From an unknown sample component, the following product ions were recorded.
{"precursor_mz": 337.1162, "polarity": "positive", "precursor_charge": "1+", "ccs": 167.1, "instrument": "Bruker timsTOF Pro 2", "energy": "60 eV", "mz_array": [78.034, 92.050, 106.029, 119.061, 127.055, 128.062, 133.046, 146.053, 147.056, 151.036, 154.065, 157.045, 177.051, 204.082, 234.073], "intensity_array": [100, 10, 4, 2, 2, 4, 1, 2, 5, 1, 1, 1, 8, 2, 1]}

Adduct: [M+H]+
Formula: C17H15F3N2O2
Smiles: O=C(c1ccccn1)N1CC(O)CC1c1ccccc1C(F)(F)F
